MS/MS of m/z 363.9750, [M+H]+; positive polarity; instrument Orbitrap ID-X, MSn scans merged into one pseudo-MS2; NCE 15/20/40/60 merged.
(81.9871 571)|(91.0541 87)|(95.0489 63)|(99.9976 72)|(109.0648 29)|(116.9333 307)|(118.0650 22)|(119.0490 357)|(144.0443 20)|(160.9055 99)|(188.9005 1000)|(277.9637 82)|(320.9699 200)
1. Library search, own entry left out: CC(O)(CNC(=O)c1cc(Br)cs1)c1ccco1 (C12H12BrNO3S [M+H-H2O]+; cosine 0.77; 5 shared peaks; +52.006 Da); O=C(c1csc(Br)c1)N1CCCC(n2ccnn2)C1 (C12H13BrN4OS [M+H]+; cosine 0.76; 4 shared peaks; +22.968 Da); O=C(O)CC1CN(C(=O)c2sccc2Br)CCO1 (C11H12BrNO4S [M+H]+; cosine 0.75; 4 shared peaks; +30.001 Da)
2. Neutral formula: C14H10BrN3O2S
3. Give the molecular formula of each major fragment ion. 188.9005 C5H2BrOS+, 160.9055 C4H2BrS+, 91.0541 C7H7+, 81.9871 C4H2S+
4. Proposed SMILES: Cc1ccc(-c2nnc(NC(=O)c3ccc(Br)s3)o2)cc1
5. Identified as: KKL-10
